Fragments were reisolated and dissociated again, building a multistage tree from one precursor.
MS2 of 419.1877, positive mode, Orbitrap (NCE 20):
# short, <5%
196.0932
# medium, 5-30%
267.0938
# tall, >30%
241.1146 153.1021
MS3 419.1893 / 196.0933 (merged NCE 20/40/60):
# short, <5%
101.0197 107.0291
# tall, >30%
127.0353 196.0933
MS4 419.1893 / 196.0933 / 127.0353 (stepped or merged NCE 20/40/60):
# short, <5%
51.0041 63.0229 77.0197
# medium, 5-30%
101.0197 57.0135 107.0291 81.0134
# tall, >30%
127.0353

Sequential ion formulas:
C21H25F2N4O3+, minus C10H13N3O3 gives C11H12F2N+, minus C4H7N gives C7H5F2+
Ion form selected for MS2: [M+H]+
MolecularFormula: C21H24F2N4O3
Structure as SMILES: O=C(NCc1noc2c1CCCC2)NC1CCCN(Cc2ccc(F)cc2F)C1=O
